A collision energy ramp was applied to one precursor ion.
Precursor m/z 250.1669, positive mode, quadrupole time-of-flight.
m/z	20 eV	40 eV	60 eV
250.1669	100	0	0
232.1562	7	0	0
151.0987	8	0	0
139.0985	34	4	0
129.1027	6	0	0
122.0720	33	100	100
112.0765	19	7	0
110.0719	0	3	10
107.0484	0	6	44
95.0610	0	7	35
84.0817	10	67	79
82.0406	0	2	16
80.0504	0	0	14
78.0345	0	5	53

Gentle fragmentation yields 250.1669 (C12H20N5O+) as the main ion, while stronger fragmentation makes 122.0720 (C6H8N3+) the main ion.
Q: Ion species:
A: [M+H]+
Q: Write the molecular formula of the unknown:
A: C12H19N5O
Q: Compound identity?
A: 6-{3-[(dimethylamino)methyl]pyrrolidin-1-yl}pyridazine-3-carboxamide
Q: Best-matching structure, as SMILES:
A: CN(C)CC1CCN(c2ccc(C(N)=O)nn2)C1
